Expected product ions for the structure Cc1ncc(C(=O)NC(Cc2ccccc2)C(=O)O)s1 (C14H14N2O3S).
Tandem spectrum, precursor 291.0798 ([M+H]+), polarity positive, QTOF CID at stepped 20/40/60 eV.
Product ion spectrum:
84.999 : 4.4
98.006 : 3.8
99.014 : 20.1
100.022 : 66.6
102.017 : 3.6
115.054 : 4.2
126.001 : 6.5
128.050 : 3.1
128.063 : 2.5
154.020 : 3.4
171.068 : 2.8
204.048 : 3.0
228.048 : 6.1
245.074 : 87.5
291.080 : 100.0
